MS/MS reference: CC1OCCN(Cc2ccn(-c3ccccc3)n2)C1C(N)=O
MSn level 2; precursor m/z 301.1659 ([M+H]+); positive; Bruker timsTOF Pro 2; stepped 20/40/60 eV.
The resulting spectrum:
>30%:
157.0769 [C10H9N2+]
5-30%:
256.1450 [C15H18N3O+], 130.0659, 117.0580, 77.0397 [C6H5+], 116.0502, 301.1663 [C16H21N4O2+]
<5%:
103.0550
